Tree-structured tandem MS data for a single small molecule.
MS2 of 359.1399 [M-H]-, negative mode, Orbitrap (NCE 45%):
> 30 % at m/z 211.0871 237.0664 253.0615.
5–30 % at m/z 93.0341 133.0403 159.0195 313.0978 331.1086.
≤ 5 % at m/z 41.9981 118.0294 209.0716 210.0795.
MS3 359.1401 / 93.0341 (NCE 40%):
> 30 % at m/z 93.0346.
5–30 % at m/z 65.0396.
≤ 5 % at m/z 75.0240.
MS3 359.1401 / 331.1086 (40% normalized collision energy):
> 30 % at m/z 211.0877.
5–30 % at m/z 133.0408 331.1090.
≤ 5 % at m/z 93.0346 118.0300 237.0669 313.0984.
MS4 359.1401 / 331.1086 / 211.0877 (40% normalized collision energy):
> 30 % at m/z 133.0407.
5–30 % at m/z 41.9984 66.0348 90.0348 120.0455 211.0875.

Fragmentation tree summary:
C22H19N2O3-, minus C16H14N2O2 gives C6H5O-
C22H19N2O3-, minus C2H4 gives C20H15N2O3-, minus C7H4O2 gives C13H11N2O-
Assigned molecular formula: C22H20N2O3
Connectivity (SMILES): CCOc1ccccc1C(=O)Nc1cccc(NC(=O)c2ccccc2)c1
